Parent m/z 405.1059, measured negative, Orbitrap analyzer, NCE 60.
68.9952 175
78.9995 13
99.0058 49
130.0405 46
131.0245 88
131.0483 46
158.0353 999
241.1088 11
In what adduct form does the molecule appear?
[M+Cl]-
Formulas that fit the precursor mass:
C15H17F3N6O2 (0.0 ppm), C14H28Cl2N4OS (+1.1 ppm), C12H27ClN6OS2 (-3.1 ppm); 51 CHNOPSFCl formulas within 5 ppm
Give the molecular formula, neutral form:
C15H17F3N6O2
Number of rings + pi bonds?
9
Proposed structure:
O=C(Nc1ccc(-n2cnnn2)cc1)N1CCCC(OCC(F)(F)F)C1
